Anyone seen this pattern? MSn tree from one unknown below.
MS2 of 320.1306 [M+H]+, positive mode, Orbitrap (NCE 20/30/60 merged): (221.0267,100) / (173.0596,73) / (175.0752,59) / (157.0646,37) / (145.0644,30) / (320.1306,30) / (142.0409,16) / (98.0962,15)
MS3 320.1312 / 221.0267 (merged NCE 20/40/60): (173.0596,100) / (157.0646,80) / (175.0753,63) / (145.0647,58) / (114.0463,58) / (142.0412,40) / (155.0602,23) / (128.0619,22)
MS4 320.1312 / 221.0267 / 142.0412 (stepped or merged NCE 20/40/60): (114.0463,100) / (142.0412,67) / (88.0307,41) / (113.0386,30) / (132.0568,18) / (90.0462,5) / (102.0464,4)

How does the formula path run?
C17H22NO3S+, minus C6H13N gives C11H9O3S+, minus CH3O2S gives C10H6O+
1. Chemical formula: C17H21NO3S
2. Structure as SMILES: COc1ccc(S(=O)(=O)N2CCCC(C)C2)c2ccccc12
